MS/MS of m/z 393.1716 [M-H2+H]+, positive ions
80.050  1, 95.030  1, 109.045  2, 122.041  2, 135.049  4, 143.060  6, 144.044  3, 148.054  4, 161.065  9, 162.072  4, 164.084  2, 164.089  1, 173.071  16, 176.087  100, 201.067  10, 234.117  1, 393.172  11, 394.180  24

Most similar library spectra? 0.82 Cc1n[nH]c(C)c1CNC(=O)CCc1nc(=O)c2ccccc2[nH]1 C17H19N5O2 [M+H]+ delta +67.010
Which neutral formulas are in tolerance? C22H23FN4O2 (-1.3 ppm), C16H31ClN4O3S (-1.4 ppm), C18H32Cl2F4 (-4.4 ppm); 96 CHNOPSFCl formulas within 10 ppm
Which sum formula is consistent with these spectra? C22H23FN4O2
Deduce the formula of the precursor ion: C22H22FN4O2+
Compound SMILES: Cc1cccc2c(=O)n(CC(=O)NCC3CCN(c4ccc(F)cc4)C3)cnc12
Name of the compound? N-{[1-(4-fluorophenyl)pyrrolidin-3-yl]methyl}-2-(8-methyl-4-oxo-3,4-dihydroquinazolin-3-yl)acetamide
MS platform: Bruker timsTOF Pro 2
CE: stepped 20/40/60 eV
CCS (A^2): 179.4
